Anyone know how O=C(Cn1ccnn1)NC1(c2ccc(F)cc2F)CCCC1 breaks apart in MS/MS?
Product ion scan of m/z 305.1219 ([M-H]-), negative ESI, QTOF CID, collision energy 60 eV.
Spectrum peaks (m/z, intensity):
m/z,intensity [%]
73.008,14
93.015,100
107.052,6
113.021,9
148.033,10
174.049,4
175.056,35
177.072,29
